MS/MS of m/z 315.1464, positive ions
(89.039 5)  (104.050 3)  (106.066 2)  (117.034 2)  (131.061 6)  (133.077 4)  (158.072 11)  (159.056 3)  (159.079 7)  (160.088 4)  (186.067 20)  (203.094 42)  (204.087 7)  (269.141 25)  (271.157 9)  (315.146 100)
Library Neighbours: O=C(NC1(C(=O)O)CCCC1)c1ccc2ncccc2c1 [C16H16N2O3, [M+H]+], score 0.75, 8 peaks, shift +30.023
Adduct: [M+H]+
Formula: C16H18N4O3
Neutral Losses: CO2 (carbon dioxide) to 271.157; CH2O2 (formic acid (or H2O + CO)) to 269.141
Smiles: Cc1cc(-n2cncn2)ccc1C(=O)NC1(C(=O)O)CCCC1
Name: 1-[2-methyl-4-(1H-1,2,4-triazol-1-yl)benzamido]cyclopentane-1-carboxylic acid
Instrument: Bruker timsTOF Pro 2
Collision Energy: stepped 20/40/60 eV
